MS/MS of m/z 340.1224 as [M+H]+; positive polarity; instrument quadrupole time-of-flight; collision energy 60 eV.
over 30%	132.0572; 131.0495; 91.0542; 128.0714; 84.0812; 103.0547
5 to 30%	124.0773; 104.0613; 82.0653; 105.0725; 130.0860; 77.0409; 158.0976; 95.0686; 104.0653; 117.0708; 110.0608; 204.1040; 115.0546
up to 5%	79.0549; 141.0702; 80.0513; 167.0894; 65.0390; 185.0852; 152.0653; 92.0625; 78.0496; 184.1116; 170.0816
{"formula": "C16H21NO5S", "smiles": "CS(=O)(=O)C(Cc1ccccc1)C(=O)N1CCC(C(=O)O)CC1", "name": "1-(2-methanesulfonyl-3-phenylpropanoyl)piperidine-4-carboxylic acid"}
